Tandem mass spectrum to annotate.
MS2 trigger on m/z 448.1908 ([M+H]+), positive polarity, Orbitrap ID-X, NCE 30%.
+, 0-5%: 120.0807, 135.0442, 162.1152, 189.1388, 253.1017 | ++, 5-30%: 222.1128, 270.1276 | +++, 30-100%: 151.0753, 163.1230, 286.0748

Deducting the [M+H]+ adduct from the precursor gives 448.1908 - 1.0073 = 447.1835 Da.
Tolerance 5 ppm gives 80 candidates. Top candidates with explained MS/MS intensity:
C15H29N9O3S2 +0.1 ppm, 100%
C19H30FN3O6S -0.9 ppm, 100%
C17H24F3N7O4 -1.5 ppm, 100%
C22H29N3O5S +1.6 ppm, 99%
C14H25N9O8 +2.0 ppm, 100%
NOTE: C22H29N3O5S and C14H25N9O8 tie on coverage -> reporting C22H29N3O5S (+1.6 ppm, RDBE 10)
Fragment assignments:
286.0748 C12H16NO5S+, loss of C10H14N2
222.1128 C12H16NO3+, loss of C10H14N2O2S
163.1230 C10H15N2+, loss of C12H15NO5S
162.1152 C10H14N2+, loss of C12H16NO5S
151.0753 C9H11O2+, loss of C13H19N3O3S
Fragment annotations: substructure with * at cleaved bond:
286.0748 *S(=O)(=O)CCNC(=O)Cc1ccc(OC)c(OC)c1
222.1128 *CCNC(=O)Cc1ccc(OC)c(OC)c1
163.1230 *N1CCN(c2ccccc2)CC1
162.1152 *N1CCN(c2ccccc2)CC1
The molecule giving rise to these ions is C(CNC(=O)Cc1ccc(OC)c(OC)c1)S(=O)(=O)N1CCN(c2ccccc2)CC1 (C22H29N3O5S).
